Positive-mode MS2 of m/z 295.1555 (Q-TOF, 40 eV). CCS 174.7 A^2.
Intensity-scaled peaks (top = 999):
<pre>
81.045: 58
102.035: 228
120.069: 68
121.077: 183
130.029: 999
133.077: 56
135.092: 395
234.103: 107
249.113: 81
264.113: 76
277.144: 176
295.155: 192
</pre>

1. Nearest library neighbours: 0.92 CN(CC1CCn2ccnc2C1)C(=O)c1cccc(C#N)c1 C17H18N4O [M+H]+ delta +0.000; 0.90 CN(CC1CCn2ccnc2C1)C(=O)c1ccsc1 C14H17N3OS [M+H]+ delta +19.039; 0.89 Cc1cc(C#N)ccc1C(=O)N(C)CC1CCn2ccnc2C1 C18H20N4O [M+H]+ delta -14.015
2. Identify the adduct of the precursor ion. [M+H]+
3. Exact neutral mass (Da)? 294.1481
4. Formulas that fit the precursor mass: C17H18N4O (+0.6 ppm), C9H19F5N4O (+1.1 ppm), C14H27FOS2 (-1.7 ppm), C16H22O5 (+5.1 ppm), C14H24F2O2S (+5.8 ppm); 21 CHNOPSFCl formulas within 10 ppm
5. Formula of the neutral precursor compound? C17H18N4O
6. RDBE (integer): 11
7. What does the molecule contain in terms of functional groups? amide, nitrile, benzene ring, imidazole
8. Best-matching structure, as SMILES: CN(CC1CCn2ccnc2C1)C(=O)c1ccc(C#N)cc1
9. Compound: 4-cyano-N-({5H,6H,7H,8H-imidazo[1,2-a]pyridin-7-yl}methyl)-N-methylbenzamide
